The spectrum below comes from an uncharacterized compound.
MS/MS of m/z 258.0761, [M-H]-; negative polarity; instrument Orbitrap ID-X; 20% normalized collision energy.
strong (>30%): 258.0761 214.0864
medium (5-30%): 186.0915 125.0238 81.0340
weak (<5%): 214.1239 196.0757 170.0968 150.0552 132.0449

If [M-H]- is correct, the neutral compound is 258.0761 + 1.0073 = 259.0834 Da.
Candidates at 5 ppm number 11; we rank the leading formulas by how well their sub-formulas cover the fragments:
C14H13NO4 -4.2 ppm, 99%
C12H15F2NOS -3.3 ppm, 29%
C8H14N5O3P -0.2 ppm, 17%
C7H10FN7O3 +1.8 ppm, 17%
C9H14ClN5O2 -0.9 ppm, 12%
The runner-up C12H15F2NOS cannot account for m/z 214.0864, which C14H13NO4 explains as C13H12NO2-.
Top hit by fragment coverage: C14H13NO4 [-4.2 ppm, RDBE 9]
Formulas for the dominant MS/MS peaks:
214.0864 C13H12NO2-, loss of carbon dioxide (CO2)
186.0915 C12H12NO-, loss of C2O3
81.0340 C5H5O-, loss of C9H7NO3
Fragment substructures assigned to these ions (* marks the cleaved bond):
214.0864 *c1cccc(C)c1NC(=O)c1ccoc1C
81.0340 *c1ccoc1C
Assigned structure Cc1cccc(C(=O)O)c1NC(=O)c1ccoc1C; molecular formula C14H13NO4.
Isomeric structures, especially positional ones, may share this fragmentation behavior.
